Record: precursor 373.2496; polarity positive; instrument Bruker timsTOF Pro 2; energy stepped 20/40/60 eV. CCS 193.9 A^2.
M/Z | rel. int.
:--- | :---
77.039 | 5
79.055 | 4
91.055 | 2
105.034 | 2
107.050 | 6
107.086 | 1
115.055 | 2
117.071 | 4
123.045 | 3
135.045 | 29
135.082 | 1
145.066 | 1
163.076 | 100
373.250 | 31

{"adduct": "[M+H]+", "neutral_mass": "372.2413", "precursor_ion": "C22H33N2O3+", "fragments": "163.076 C10H11O2+, 135.045 C8H7O2+, 107.050 C7H7O+", "diagnostic_ions": "91.055 = benzyl/tropylium; 77.039 = phenyl", "formula": "C22H32N2O3", "rdbe": "8", "groups": "amide, secondary amine, benzene ring, piperidine", "smiles": "O=C(C1CCCCC1)N1CCC(NCc2cccc3c2OCCCO3)CC1"}
